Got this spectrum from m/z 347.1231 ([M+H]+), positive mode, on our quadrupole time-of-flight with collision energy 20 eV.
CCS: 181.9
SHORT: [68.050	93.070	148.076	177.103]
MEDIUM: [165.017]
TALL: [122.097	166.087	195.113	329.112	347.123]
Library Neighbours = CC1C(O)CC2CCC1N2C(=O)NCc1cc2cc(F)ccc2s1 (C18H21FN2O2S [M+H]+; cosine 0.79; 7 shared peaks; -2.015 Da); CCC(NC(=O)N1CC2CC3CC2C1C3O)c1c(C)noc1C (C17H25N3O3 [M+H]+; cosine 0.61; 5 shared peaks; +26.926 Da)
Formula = C18H19FN2O2S
Groups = alcohol; urea; benzene ring; pyrrolidine; thiophene; aryl fluoride
Smiles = O=C(NCc1cc2cc(F)ccc2s1)N1CC2CC3CC2C1C3O
Name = N-[(5-fluoro-1-benzothiophen-2-yl)methyl]-2-hydroxy-4-azatricyclo[4.2.1.0,3,7]nonane-4-carboxamide
